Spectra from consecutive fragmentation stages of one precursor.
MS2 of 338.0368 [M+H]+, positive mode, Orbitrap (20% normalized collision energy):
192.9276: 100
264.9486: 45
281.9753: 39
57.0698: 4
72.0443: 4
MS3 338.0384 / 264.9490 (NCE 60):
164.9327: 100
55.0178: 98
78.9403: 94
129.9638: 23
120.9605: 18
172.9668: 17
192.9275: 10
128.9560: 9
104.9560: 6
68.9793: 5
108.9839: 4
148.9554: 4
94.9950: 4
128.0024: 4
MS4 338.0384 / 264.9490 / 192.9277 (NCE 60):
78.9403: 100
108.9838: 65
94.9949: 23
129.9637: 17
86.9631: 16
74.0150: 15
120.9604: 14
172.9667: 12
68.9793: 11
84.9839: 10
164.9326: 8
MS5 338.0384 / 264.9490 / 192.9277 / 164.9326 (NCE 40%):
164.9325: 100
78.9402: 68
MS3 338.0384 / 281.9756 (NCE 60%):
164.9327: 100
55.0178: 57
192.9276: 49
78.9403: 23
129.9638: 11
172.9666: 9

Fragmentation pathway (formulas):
C13H18Cl2NO3S+, minus C4H11N gives C9H7Cl2O3S+, minus C3H4O2 gives C6H3Cl2OS+, minus CO gives C5H3Cl2S+
C13H18Cl2NO3S+, minus C4H8 gives C9H10Cl2NO3S+
1. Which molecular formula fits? C13H17Cl2NO3S
2. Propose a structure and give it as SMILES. CC(C)(C)NC(=O)CCS(=O)(=O)c1cc(Cl)ccc1Cl
